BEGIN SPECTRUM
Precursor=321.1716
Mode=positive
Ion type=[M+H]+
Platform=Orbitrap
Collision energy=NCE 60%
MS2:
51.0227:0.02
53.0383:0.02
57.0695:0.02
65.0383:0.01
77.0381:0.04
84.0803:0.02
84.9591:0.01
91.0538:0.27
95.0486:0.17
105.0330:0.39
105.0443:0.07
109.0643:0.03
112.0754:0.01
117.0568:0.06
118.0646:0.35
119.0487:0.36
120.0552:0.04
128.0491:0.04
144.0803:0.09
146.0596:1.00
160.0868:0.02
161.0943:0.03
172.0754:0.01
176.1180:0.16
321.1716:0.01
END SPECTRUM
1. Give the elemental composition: C19H20N4O
2. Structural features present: amide; benzene ring; imidazole
3. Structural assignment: c1(C(=O)N2Cc3ccccc3C2)ccc2nc(C(C)(C)C)cn2n1
